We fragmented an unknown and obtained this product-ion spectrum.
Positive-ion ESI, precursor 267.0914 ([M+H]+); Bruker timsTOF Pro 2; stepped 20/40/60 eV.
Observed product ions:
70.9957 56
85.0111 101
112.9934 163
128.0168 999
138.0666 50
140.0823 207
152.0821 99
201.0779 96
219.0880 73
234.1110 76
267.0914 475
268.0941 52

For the [M+H]+ case the neutral comes to 267.0914 - 1.0073 = 266.0841 Da.
24 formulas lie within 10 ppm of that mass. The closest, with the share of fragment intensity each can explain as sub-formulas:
C11H14N4O2S +1.4 ppm, 90%
C8H15FN4O3S -2.9 ppm, 87%
C6H15ClN8S +4.6 ppm, 75%
C11H14N4O2S accounts for the largest share of fragment intensity and is selected (+1.4 ppm, RDBE 7).
Reading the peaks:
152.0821 C7H10N3O+, loss of C4H5NOS
140.0823 C6H10N3O+, loss of C5H5NOS
138.0666 C6H8N3O+, loss of C5H7NOS
128.0168 C5H6NOS+, loss of C6H9N3O
Substructures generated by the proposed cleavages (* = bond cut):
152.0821 *CN(C)c1nccc(CO)n1
140.0823 *N(C)c1nccc(CO)n1
138.0666 *N(C)c1nccc(CO)n1
128.0168 *Cc1cc(OC)ns1
Output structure COc1cc(CN(C)c2nccc(CO)n2)sn1, formula C11H14N4O2S.
